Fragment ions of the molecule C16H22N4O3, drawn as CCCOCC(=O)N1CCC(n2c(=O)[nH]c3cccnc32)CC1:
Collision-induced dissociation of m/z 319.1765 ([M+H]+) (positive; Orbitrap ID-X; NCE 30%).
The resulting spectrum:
- > 30 %: 96.0807 [C6H10N+] 136.0505 [C6H6N3O+] 142.0863 [C7H12NO2+] 188.0819 [C10H10N3O+] 231.1242 [C12H15N4O+] 277.1297 [C13H17N4O3+] 319.1764 [C16H23N4O3+]
- 5–30 %: 82.0650 [C5H8N+] 84.0807 [C5H10N+] 124.0756 [C7H10NO+] 166.1227 [C10H16NO+] 219.1241 [C11H15N4O+]
